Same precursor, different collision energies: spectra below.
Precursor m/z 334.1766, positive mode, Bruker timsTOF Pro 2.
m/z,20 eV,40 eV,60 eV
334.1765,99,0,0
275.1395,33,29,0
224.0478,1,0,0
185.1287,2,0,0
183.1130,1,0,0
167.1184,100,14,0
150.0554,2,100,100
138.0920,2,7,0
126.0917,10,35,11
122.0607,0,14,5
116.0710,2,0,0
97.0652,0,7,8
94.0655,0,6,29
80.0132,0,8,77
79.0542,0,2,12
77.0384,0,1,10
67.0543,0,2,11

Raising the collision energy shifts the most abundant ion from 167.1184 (C9H15N2O+) to 150.0554 (C8H8NO2+).
adduct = [M+H]+
fragments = 275.1395 C15H19N2O3+; 167.1184 C9H15N2O+; 150.0554 C8H8NO2+; 126.0917 C7H12NO+; 122.0607 C7H8NO+; 94.0655 C6H8N+; 80.0132 C4H2NO+; 79.0542 C6H7+
formula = C17H23N3O4
smiles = CNC(=O)C12CCOCC1CN(C(=O)c1onc3c1CCCC3)C2
